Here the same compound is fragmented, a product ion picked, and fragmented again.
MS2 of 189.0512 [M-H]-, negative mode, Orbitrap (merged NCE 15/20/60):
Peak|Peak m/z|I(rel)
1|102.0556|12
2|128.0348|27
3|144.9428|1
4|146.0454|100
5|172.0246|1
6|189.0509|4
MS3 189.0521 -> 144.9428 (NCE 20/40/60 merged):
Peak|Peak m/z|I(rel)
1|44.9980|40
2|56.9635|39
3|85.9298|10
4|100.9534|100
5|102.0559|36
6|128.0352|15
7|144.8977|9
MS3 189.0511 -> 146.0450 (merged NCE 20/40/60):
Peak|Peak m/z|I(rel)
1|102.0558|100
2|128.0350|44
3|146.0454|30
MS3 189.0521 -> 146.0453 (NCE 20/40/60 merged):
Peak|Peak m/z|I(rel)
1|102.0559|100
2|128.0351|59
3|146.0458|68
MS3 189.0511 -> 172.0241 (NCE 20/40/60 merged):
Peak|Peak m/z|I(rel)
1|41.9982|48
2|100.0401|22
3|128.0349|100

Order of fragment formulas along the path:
C6H9N2O5- -(CHNO)-> C5H8NO4-
C6H9N2O5- -(CHNO)-> C5H8NO4-
C6H9N2O5- -(H3N)-> C6H6NO5-
Which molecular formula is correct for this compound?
C6H10N2O5
Structure, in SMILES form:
C(=O)(O)C(CCC(=O)O)NC(N)=O
Annotated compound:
Carglumic acid
